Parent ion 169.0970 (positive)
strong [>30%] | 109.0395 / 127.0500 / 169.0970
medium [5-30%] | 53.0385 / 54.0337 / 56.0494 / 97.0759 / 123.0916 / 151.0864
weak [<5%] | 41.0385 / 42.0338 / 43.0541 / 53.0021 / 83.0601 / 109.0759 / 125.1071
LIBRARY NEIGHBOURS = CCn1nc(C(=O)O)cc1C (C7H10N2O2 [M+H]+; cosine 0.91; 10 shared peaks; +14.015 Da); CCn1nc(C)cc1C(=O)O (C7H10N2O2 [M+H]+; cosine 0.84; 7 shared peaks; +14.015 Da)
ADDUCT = [M+H]+
NEUTRAL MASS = 168.0899
FORMULA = C8H12N2O2
PRECURSOR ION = C8H13N2O2+
FRAGMENTS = 151.0864 C8H11N2O+, 127.0500 C5H7N2O2+, 123.0916 C7H11N2+, 109.0759 C6H9N2+, 109.0395 C5H5N2O+, 97.0759 C5H9N2+, 41.0385 C3H5+
NEUTRAL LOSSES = H2O (water) to 151.0864; C3H6 (propene) to 127.0500; CH2O2 (formic acid (or H2O + CO)) to 123.0916
SMILES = Cc1cc(C(=O)O)nn1C(C)C
INSTRUMENT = Orbitrap ID-X, MSn scans merged into one pseudo-MS2
COLLISION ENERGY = merged NCE 20/30/40/60
